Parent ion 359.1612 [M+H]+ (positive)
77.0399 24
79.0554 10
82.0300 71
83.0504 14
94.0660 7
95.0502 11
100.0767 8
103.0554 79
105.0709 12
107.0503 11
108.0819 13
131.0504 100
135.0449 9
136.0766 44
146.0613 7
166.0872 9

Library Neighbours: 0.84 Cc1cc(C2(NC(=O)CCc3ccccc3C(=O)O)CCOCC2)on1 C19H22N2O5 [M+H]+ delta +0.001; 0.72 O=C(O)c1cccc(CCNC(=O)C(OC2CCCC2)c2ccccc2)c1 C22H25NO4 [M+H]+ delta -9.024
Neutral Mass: 358.1529
Candidate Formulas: C16H23FN2O6 (-0.3 ppm), C19H22N2O5 (+2.9 ppm), C11H27ClN6O3S (-4.1 ppm), C19H31ClS2 (-4.6 ppm), C16H26N2O5S (-6.5 ppm); 71 CHNOPSFCl formulas within 10 ppm
Formula: C19H22N2O5
Smiles: Cc1cc(C2(NC(=O)CCc3ccc(C(=O)O)cc3)CCOCC2)on1
Instrument: Bruker timsTOF Pro 2
Collision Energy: 60 eV
Ccs: 177.3
